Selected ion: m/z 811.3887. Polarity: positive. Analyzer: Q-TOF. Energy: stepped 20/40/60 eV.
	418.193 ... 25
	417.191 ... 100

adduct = [2M+Na]+
neutral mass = 394.2005
formula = C22H26N4O3
